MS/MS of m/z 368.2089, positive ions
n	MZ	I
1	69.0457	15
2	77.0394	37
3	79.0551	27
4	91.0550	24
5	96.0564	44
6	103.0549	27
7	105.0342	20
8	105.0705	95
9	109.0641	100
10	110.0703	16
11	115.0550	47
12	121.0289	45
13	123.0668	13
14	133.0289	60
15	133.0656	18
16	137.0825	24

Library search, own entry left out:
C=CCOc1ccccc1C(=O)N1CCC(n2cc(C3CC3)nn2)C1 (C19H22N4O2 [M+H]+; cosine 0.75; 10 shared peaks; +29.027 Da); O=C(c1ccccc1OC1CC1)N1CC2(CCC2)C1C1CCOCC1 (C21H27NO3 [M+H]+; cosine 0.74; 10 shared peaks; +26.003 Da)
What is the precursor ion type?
[M+H]+
Neutral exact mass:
367.2008
Formula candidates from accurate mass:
C17H34FNO2S2 (+0.3 ppm), C20H25N5O2 (+2.2 ppm), C16H31ClFN3O3 (-5.9 ppm), C17H26F5N3 (-8.3 ppm); 34 CHNOPSFCl formulas within 10 ppm
Give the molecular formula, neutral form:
C20H25N5O2
Determine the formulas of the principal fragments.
133.0289 C8H5O2+, 121.0289 C7H5O2+, 115.0550 C9H7+, 109.0641 C7H9O+, 105.0705 C8H9+, 103.0549 C8H7+, 96.0564 C4H6N3+, 77.0394 C6H5+
What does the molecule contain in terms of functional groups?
amide; tertiary amine; benzene ring; pyrrolidine; pyrimidine
Annotated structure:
C=CCOc1ccccc1C(=O)N1CCC(N(C)Cc2nccc(N)n2)C1
MS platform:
Bruker timsTOF Pro 2
Energy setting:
60 eV
CCS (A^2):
183.1
